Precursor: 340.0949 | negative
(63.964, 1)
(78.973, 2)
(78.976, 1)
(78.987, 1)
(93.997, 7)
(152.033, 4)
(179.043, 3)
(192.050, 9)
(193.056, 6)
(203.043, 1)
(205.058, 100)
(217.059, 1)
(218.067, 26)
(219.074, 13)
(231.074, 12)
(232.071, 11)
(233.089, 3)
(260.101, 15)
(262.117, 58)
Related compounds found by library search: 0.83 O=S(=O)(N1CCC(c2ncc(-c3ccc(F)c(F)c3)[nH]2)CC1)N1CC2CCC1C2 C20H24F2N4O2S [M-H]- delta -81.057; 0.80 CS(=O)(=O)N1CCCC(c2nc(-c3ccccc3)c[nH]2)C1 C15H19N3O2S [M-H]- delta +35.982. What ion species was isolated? [M-H]-. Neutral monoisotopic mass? 341.1010. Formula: C15H17F2N3O2S. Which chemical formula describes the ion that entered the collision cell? C15H16F2N3O2S-. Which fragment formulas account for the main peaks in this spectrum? 262.117 C14H14F2N3-; 260.101 C14H12F2N3-; 231.074 C13H9F2N2-; 219.074 C12H9F2N2-; 205.058 C11H7F2N2-. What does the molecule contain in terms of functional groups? sulfonamide, benzene ring, piperidine, imidazole, aryl fluoride. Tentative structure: CS(=O)(=O)N1CCC(c2ncc(-c3ccc(F)c(F)c3)[nH]2)CC1. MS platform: Bruker timsTOF Pro 2. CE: 60 eV. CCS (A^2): 176.7.
